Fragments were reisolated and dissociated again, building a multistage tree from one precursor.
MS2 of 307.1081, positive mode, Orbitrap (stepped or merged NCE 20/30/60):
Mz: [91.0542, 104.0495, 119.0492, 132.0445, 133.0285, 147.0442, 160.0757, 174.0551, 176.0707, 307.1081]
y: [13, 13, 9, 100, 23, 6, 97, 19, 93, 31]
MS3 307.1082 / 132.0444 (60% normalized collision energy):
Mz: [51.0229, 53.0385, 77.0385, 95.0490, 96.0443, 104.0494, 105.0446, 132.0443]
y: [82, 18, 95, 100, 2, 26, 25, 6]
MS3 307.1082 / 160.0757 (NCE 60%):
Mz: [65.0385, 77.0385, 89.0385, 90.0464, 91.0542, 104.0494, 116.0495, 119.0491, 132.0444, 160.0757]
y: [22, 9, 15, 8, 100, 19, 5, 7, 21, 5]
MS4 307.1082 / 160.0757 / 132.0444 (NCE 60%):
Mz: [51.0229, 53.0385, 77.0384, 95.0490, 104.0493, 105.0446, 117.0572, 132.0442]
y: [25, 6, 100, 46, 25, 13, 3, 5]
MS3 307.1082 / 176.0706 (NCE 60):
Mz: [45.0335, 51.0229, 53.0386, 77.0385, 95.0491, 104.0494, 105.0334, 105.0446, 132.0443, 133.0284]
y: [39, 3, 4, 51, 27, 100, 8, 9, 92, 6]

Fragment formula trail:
C18H15N2O3+, minus C10H9NO2 gives C8H6NO+
C18H15N2O3+, minus C8H5NO2 gives C10H10NO+, minus C2H4 gives C8H6NO+
C18H15N2O3+, minus C8H5NO gives C10H10NO2+
Adduct	[M+H-H2O]+
Formula	C18H16N2O4
Smiles	O=C1c2ccccc2C(O)N1CCN1C(=O)c2ccccc2C1O
Name	2,2'-ethane-1,2-diylbis(3-hydroxy-2,3-dihydro-1H-isoindol-1-one)
